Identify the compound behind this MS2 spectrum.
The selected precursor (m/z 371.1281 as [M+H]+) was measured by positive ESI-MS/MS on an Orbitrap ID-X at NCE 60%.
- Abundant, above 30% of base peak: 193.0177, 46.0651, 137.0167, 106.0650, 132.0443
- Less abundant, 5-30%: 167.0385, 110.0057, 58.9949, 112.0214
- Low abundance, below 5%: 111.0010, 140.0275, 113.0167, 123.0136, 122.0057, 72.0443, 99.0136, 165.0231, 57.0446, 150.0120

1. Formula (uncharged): C17H18N6O2S
2. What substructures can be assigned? amide, urea, benzene ring, pyrazole, thiazole
3. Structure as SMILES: CN(C)C(=O)Cc1ccccc1NC(=O)Nc1cn[nH]c1-c1nccs1
